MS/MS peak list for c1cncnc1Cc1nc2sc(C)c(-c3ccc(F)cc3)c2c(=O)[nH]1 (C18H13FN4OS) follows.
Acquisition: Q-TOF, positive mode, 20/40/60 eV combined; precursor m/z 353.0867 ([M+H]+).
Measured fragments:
+++ (> 30 %): [353.0873 [C18H14FN4OS+]]
++ (5–30 %): [336.0604 [C18H11FN3OS+],234.0387,217.0158,201.0585,189.0174,121.0400,120.0560,93.0449 [C5H5N2+]]
+ (≤ 5 %): [321.0371 [C17H8FN3OS+],309.0497,233.0544 [C12H10FN2S+],219.0146,216.0280,200.0511,191.0184,179.0322,173.0630,172.0565,146.0530]
CCS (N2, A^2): 179.6
